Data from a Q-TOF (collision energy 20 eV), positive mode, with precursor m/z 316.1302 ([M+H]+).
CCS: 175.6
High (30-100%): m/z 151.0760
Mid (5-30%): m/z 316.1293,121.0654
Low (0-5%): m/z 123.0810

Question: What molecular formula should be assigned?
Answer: C16H17N3O4
Question: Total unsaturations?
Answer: 10
Question: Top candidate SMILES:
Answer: COc1ccc(OC)c(CNc2nnc(-c3ccoc3C)o2)c1
Question: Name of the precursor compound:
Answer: N-[(2,5-dimethoxyphenyl)methyl]-5-(2-methylfuran-3-yl)-1,3,4-oxadiazol-2-amine
